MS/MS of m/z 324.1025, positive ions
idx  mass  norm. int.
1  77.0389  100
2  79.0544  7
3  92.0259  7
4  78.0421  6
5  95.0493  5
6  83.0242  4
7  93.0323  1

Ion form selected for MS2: [M+H]+
Molecular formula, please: C14H17N3O4S
Identify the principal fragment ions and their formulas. 95.0493 C6H7O+; 83.0242 C3H3N2O+; 79.0544 C6H7+; 77.0389 C6H5+
Elucidated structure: COc1ccccc1S(=O)(=O)N1CCC(c2nc(C)no2)C1
Proper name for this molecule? 5-[1-(2-methoxybenzenesulfonyl)pyrrolidin-3-yl]-3-methyl-1,2,4-oxadiazole
MS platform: Bruker timsTOF Pro 2
Which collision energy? 60 eV
Collision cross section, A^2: 167.6
